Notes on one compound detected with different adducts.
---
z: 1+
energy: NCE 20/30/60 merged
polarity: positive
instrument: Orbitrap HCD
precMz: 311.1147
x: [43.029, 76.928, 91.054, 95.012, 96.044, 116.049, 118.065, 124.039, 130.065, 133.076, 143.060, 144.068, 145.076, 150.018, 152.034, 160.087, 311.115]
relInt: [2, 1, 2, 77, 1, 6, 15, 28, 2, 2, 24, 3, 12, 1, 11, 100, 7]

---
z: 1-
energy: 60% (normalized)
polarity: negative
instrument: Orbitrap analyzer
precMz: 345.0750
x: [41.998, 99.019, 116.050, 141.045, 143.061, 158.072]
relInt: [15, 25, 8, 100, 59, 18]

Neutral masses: 310.1074 from 311.1147 as [M+H]+, 310.1056 from 345.0750 as [M+Cl]-.
formula	C16H14N4O3
fragments	from the [M+H]+ precursor, 160.087 C9H10N3+; 143.060 C9H7N2+; 124.039 C6H6NO2+; 118.065 C8H8N+; 95.012 C5H3O2+
smiles	O=C(CNC(=O)c1ccco1)NN=Cc1c[nH]c2ccccc12
